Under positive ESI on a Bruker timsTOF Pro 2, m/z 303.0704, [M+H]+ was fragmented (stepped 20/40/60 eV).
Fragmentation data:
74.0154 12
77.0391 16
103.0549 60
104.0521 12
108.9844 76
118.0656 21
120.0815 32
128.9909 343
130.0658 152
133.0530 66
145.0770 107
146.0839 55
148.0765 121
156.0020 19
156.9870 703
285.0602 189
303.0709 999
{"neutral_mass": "302.0622", "precursor_ion": "C16H13ClFN2O+", "fragments": "285.0602 C16H11ClFN2+; 156.9870 C7H3ClFO+; 146.0839 C9H10N2+; 128.9909 C6H3ClF+; 108.9844 C6H2Cl+", "formula": "C16H12ClFN2O", "groups": "amide, benzene ring, indole, aryl fluoride, aryl chloride", "smiles": "Cc1cc2cc(NC(=O)c3cc(Cl)ccc3F)ccc2[nH]1"}
